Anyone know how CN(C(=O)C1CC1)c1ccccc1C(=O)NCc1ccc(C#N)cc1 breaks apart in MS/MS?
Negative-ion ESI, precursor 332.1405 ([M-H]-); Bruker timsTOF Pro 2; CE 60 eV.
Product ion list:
strong (>30%): 85.030 102.035 [C7H4N-] 106.067 [C7H8N-] 116.051 [C8H6N-]
medium (5-30%): 145.040 [C8H5N2O-] 229.065 230.071 [C15H8N3-]
weak (<5%): 77.041 [C6H5-] 116.060 117.045 [C7H5N2-] 128.051 [C9H6N-] 132.046 [C8H6NO-] 142.068 [C10H8N-] 157.052 [C10H7NO-] 229.061
